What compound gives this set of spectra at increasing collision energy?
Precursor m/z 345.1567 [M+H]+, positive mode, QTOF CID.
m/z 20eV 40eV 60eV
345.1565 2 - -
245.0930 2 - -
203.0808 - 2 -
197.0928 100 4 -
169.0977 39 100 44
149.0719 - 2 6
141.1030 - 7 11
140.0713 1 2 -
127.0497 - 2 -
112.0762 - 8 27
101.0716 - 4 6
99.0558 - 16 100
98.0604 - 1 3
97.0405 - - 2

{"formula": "C17H20N4O4", "smiles": "COc1ccc(-c2noc(CCCC(=O)N3CCNC(=O)C3)n2)cc1"}
